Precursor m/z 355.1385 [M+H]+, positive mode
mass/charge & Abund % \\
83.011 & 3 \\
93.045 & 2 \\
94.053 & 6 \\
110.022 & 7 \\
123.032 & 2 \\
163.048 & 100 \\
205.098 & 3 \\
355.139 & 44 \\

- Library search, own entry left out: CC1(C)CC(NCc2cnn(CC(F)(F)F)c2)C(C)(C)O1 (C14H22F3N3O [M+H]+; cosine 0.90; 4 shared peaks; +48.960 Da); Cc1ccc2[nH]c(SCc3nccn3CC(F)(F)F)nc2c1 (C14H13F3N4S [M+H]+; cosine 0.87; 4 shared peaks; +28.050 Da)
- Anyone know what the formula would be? C16H17F3N4O2
- RDBE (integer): 9
- 2D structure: Cc1c(NCc2ccn(CC(F)(F)F)n2)cccc1N1CCOC1=O
- Instrument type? Bruker timsTOF Pro 2
- Energy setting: 20/40/60 eV combined
- Collision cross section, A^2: 167.7
